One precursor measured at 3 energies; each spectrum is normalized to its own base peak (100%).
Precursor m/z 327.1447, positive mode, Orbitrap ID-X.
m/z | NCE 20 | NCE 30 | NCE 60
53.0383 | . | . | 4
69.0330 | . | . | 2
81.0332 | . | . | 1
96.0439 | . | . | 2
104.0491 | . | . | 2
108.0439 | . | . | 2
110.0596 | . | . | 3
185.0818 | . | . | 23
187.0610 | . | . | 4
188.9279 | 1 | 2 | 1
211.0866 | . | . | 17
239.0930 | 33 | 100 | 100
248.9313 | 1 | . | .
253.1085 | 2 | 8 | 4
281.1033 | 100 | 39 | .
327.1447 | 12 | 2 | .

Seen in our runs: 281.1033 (C15H13N4O2+) tops the low-energy scan, 239.0930 (C13H11N4O+) tops the high-energy scan.
Question: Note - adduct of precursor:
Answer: [M+H]+
Question: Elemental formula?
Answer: C17H18N4O3
Question: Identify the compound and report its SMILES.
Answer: CCOC(=O)CCc1c(C)nc2nc(-c3ccccc3)[nH]n2c1=O
